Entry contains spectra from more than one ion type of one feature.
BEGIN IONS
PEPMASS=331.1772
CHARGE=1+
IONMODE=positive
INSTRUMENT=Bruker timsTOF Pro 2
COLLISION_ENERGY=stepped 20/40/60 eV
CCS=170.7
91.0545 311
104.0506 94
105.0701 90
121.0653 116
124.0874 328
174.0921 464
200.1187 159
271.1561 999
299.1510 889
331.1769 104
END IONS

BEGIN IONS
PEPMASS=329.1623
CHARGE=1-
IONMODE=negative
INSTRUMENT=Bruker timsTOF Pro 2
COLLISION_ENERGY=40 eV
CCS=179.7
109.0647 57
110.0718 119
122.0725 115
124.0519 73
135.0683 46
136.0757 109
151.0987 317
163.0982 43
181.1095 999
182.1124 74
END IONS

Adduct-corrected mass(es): 330.1699 from 331.1772 as [M+H]+; 330.1696 from 329.1623 as [M-H]-.
{"formula": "C17H22N4O3", "fragments": "from the [M-H]- precursor, 181.1095 C8H13N4O-; 151.0987 C7H11N4-; 136.0757 C8H10NO-; 122.0725 C6H8N3-; 110.0718 C5H8N3-", "smiles": "CCc1n[nH]c(C2CN(C(=O)C(OC)c3ccccc3)CCO2)n1"}
